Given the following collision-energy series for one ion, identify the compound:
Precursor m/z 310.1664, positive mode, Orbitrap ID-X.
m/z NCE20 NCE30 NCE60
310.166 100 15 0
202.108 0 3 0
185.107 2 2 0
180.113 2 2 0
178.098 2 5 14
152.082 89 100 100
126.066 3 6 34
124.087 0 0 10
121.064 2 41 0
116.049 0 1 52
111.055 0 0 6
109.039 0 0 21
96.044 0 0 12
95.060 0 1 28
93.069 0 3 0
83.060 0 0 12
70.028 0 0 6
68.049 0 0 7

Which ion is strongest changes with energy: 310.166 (C17H20N5O+) at the low end, 152.082 (C7H10N3O+) at the high end.
Adduct: [M+H]+
Formula: C17H19N5O
Smiles: COc1ccnc(N2CCN(Cc3ccc(C#N)cc3)CC2)n1
